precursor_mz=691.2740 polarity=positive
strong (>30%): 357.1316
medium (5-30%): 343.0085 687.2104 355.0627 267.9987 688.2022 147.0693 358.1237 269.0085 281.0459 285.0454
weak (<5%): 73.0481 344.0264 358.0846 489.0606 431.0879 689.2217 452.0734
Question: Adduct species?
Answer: [2M+Na]+
Question: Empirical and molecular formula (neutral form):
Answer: C19H18N4O2
Question: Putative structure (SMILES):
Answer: Cc1noc(C)c1CNc1nnc(Cc2ccc3ccccc3c2)o1
Question: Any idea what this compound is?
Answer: N-[(3,5-dimethyl-1,2-oxazol-4-yl)methyl]-5-[(naphthalen-2-yl)methyl]-1,3,4-oxadiazol-2-amine
Question: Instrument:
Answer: Bruker timsTOF Pro 2
Question: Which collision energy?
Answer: 20/40/60 eV combined
